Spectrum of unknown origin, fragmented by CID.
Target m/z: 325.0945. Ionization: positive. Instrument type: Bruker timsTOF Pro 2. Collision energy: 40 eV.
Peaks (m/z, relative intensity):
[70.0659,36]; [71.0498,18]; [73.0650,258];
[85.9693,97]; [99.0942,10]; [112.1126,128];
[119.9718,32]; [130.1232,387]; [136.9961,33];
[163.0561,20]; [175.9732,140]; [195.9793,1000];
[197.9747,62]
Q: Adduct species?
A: [M+H]+
Q: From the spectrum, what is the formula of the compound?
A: C11H15F3N4O2S
Q: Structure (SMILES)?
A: O=C(Nc1nnc(C(F)(F)F)s1)N(CCCCO)C1CC1
